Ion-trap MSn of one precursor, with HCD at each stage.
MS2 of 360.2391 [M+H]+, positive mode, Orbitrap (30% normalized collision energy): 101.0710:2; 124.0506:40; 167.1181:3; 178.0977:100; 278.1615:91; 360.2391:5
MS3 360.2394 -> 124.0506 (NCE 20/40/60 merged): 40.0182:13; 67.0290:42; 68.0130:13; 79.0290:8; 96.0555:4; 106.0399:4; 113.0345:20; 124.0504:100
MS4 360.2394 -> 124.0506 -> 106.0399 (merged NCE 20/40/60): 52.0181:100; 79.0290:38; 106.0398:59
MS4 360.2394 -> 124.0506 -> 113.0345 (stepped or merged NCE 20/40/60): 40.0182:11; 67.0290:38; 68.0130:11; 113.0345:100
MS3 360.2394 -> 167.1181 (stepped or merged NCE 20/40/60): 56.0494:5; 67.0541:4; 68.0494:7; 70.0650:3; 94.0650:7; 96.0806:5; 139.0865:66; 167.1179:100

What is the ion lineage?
C19H30N5O2+ -(C14H24N2O)-> C5H6N3O+ -(H2O)-> C5H4N3+
C19H30N5O2+ -(C10H15N3O)-> C9H15N2O+
Formula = C19H29N5O2
Smiles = O=C1NCCCN1C1CCN(c2cncc(OC3CCCCC3)n2)CC1
